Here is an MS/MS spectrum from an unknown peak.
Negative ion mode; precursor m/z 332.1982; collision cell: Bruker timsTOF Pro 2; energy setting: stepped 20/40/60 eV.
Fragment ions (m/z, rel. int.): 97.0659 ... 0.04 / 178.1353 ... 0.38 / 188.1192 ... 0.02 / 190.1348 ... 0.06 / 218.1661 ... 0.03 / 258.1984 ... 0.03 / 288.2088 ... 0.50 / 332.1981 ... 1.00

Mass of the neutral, [M-H]- basis: 332.1982 + 1.0073 = 333.2055 Da
Entry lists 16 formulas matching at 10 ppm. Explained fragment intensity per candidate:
C18H27N3O3 +0.7 ppm, 100%
C12H28N7O2P +3.8 ppm, 98%
C16H32NO4P -4.3 ppm, 100%
C17H32ClNO3 -4.8 ppm, 100%
Parsimony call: C18H27N3O3 (+0.7 ppm, RDBE 7) beats C16H32NO4P, which covers the fragments equally but needs more heteroatom kinds.
Assign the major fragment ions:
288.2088 C17H26N3O-, loss of carbon dioxide (CO2)
258.1984 C16H24N3-, loss of C2H2O3
190.1348 C11H16N3-, loss of C7H10O3
178.1353 C10H16N3-, loss of C8H10O3
97.0659 C6H9O-, loss of C12H17N3O2
The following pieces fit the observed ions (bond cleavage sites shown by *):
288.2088 *C12CCOCC1CN(c1nc(C(C)(C)C)nc(C)c1C)C2
178.1353 *N(*)c1nc(C(C)(C)C)nc(C)c1C
With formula C18H27N3O3, the structure that explains the spectrum is C12COCCC1(C(=O)O)CN(c1nc(C(C)(C)C)nc(C)c1C)C2.
